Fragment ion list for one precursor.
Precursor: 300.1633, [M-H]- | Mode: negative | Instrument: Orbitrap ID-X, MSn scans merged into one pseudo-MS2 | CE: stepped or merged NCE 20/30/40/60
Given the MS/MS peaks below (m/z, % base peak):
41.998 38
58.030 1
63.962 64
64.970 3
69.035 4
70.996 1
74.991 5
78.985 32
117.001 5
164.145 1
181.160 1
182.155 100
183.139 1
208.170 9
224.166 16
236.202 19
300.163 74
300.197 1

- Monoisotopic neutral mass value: 301.1712
- Determine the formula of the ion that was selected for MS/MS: C15H26NO3S-
- MS2 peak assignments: 236.202 C15H26NO-, 182.155 C11H20NO-, 78.985 CH3O2S-, 63.962 O2S-, 41.998 CNO-
- Interpret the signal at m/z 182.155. C11H20NO-
- Which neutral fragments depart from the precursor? O2S (sulfur dioxide) to 236.202
- Anything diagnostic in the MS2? 41.998 = cyanate
- Suggest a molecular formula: C15H27NO3S
- how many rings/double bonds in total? 3
- Structural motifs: amide, sulfone
- Give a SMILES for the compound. CCCCC1CCC(C(=O)NC2CCS(=O)(=O)C2)CC1
